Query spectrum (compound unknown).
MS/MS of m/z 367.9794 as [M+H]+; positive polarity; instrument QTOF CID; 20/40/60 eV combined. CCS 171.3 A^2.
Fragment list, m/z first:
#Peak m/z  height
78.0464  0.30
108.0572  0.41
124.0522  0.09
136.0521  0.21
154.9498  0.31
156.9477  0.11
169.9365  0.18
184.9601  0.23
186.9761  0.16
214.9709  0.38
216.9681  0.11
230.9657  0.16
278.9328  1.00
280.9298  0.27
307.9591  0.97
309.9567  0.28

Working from [M+H]+: M = 367.9794 - 1.0073 = 366.9721 Da.
Allowing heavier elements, C11H14BrNO6S fits at -1.1 ppm (RDBE 5).
So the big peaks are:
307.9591 C9H11BrNO4S+, loss of acetic acid (C2H4O2)
278.9328 C8H8BrO4S+, loss of C3H7NO2
214.9709 C8H8BrO2+, loss of C3H7NO4S
154.9498 C6H4Br+, loss of C5H11NO6S
108.0572 C7H8O+, loss of C4H7BrNO5S
Substructure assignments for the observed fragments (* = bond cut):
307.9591 *CNS(=O)(=O)c1cc(OC)c(Br)cc1OC
278.9328 *S(=O)(=O)c1cc(OC)c(Br)cc1OC
214.9709 *c1cc(OC)c(Br)cc1OC
Answer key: 3-(4-bromo-2,5-dimethoxybenzenesulfonamido)propanoic acid (C11H14BrNO6S); SMILES COc1cc(S(=O)(=O)NCCC(=O)O)c(OC)cc1Br
